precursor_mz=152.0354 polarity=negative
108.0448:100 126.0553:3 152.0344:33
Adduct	[M-H]-
Neutral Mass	153.0426
Formula	C7H7NO3
Class	Pyridinecarboxylic acids and derivatives
Smiles	c1(C(=O)O)ccc(=O)n(C)c1
Instrument	Orbitrap ID-X
Collision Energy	NCE 15%
